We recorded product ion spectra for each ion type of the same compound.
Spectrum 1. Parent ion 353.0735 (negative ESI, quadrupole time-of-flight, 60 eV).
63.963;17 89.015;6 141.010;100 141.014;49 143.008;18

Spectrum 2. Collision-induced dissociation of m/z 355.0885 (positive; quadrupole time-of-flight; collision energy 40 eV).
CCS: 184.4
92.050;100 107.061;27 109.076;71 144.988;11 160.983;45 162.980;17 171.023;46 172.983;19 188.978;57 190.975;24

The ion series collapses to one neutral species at 354.0808 from 353.0735 as [M-H]-; 354.0812 from 355.0885 as [M+H]+.
1. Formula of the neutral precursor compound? C16H19ClN2O3S
2. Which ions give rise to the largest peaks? from the [M+H]+ precursor, 188.978 C7H6ClO2S+; 160.983 C6H6ClOS+; 109.076 C6H9N2+; 107.061 C6H7N2+; 92.050 C6H6N+
3. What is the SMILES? CCCOc1cc(C)c(Cl)cc1S(=O)(=O)NCc1ccccn1
4. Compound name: 5-chloro-4-methyl-2-propoxy-N-[(pyridin-2-yl)methyl]benzene-1-sulfonamide
